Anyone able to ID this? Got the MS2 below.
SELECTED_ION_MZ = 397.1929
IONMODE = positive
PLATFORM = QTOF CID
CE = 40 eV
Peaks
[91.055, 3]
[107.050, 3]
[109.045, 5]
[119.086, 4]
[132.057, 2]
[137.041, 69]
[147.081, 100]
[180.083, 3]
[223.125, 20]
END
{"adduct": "[M+H]+", "formula": "C23H25FN2O3", "smiles": "Cc1ccc(C(=O)N2CCN(C(=O)C3CCCc4c(O)cccc43)CC2)cc1F"}
